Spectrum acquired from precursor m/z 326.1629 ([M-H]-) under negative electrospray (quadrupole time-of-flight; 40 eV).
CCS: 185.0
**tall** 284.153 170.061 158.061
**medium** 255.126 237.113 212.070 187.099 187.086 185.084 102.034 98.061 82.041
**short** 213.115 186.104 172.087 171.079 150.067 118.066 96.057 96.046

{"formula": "C17H21N5O2", "smiles": "CC(=O)N1CC(C(=O)NC(c2ccccc2)c2nnc(C)n2C)C1"}
